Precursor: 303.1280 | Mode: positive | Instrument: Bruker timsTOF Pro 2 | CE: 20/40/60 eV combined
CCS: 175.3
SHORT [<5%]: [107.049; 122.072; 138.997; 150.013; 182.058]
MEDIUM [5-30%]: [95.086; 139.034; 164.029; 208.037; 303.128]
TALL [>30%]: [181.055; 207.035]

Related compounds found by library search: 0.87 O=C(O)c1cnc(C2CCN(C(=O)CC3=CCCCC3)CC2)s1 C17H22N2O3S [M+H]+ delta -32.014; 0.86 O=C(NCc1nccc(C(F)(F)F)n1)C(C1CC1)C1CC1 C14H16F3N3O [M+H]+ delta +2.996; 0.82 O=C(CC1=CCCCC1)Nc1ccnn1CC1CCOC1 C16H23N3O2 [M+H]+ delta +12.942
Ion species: [M+H]+
Which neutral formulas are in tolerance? C15H18N4OS (+2.0 ppm), C12H16F6N2 (-3.5 ppm), C12H22N4OS2 (-9.2 ppm), C15H15FN4O2 (+9.3 ppm); 40 CHNOPSFCl formulas within 10 ppm
Identify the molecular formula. C15H18N4OS
Which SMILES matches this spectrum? Cn1cc(-c2csc(NC(=O)CC3=CCCCC3)n2)cn1
